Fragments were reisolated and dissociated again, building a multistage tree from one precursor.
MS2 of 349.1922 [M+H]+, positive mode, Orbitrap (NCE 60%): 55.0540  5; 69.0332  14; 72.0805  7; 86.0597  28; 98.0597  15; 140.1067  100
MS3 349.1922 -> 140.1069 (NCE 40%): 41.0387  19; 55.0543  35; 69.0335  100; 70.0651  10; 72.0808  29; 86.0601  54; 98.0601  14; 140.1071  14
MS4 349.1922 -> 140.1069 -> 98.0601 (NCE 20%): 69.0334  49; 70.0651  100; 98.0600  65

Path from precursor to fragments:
C19H26FN2O3+ -(C11H12FNO2)-> C8H14NO+ -(C3H6)-> C5H8NO+
1. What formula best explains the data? C19H25FN2O3
2. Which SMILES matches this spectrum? CC(C)C(C(=O)N1CCOC(c2cccc(F)c2)C1)N1CCCC1=O
